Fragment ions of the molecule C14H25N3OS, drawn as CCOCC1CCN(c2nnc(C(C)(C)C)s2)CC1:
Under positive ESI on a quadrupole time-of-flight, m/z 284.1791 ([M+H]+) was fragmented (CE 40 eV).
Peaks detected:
5–30 % | 81.070 [C6H9+], 82.065 [C5H8N+], 84.985 [C2HN2S+], 96.081 [C6H10N+], 114.013 [C3H4N3S+], 128.053, 184.091 [C8H14N3S+], 210.105 [C10H16N3S+], 223.114, 254.132 [C12H20N3OS+], 268.148 [C13H22N3OS+], 269.155 [C13H23N3OS+]
> 30 % | 141.048 [C6H9N2S+], 170.075 [C7H12N3S+], 238.137 [C12H20N3S+], 284.180 [C14H26N3OS+]
